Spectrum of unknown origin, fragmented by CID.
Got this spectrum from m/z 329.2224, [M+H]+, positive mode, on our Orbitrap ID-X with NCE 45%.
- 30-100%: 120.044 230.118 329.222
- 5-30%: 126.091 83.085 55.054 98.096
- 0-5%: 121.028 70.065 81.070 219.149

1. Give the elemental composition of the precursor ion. C20H29N2O2+
2. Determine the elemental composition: C20H28N2O2
3. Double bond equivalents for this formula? 8
4. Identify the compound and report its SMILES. O=C(Nc1ccc(C(=O)N2CCCCCC2)cc1)C1CCCCC1
